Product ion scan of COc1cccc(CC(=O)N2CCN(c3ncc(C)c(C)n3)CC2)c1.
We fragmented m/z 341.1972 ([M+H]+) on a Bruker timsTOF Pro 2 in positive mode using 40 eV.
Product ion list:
peak_list <- data.frame(mass_to_charge = c(193.146, 192.103, 191.130, 176.119, 150.103, 124.088, 121.066, 91.055),
  relInt = c(28, 2, 2, 4, 100, 5, 38, 4),
  ann = c("C10H17N4+", "C11H14NO2+", "C10H15N4+", "C10H14N3+", "C8H12N3+", "C6H10N3+", "C8H9O+", "C7H7+"))
Ion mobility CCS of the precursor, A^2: 172.4
